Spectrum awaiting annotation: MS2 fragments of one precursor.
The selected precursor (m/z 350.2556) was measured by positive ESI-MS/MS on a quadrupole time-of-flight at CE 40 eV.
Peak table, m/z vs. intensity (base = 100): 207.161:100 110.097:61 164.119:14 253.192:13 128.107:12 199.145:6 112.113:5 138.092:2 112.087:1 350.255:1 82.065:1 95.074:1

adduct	[M+H]+
formula	C18H31N5O2
smiles	C(C)C1CN(C(=O)CN2CCCC(Cn3nc(C)nc3C)C2)CCO1
